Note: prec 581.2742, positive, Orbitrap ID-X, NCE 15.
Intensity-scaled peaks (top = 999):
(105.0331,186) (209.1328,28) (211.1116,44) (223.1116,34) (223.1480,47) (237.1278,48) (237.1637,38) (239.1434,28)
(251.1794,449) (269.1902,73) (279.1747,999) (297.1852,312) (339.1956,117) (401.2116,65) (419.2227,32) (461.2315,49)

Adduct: [M+H]+
Candidate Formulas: C33H40O9 (-0.5 ppm), C19H43ClFN8O7P (+0.8 ppm), C21H43F2N4O10P (-2.7 ppm), C35H42F2OS2 (+4.2 ppm); 236 CHNOPSFCl formulas within 5 ppm
Formula: C33H40O9
Precursor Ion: C33H41O9+
Class: Lipids and lipid-like molecules > Prenol lipids
Np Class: Terpenoids / Diterpenoids
Smiles: CC(=O)OCC1=CCC2C(C=C(C)C(=O)C3(OC(C)=O)CC(C)C(OC(=O)c4ccccc4)C3C1OC(C)=O)C2(C)C
Name: Euphorbia factor L7b
Reported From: Euphorbia lathyris
